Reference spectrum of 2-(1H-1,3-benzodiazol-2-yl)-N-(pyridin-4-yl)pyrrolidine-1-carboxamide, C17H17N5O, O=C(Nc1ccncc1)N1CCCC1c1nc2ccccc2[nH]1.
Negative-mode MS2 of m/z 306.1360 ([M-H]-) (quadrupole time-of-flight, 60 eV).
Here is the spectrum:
high, > 30 %:
117.0469,142.0408,158.0724
mid, 5–30 %:
186.1039,131.0614
low, ≤ 5 %:
184.0883
Collision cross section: 173.9
